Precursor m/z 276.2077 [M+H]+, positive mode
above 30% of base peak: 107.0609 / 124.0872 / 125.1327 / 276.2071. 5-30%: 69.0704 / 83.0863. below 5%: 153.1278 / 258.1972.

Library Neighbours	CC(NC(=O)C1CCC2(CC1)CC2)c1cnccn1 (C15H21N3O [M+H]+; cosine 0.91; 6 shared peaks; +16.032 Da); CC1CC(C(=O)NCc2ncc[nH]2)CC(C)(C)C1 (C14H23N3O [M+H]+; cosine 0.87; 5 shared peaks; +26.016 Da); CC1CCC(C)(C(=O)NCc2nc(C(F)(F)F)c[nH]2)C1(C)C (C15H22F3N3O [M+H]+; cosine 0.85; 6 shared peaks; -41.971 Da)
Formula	C16H25N3O
Smiles	CC1CC(C(=O)NC(C)c2cnccn2)CC(C)(C)C1
Instrument	Bruker timsTOF Pro 2
Collision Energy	stepped 20/40/60 eV
Ccs	172.7
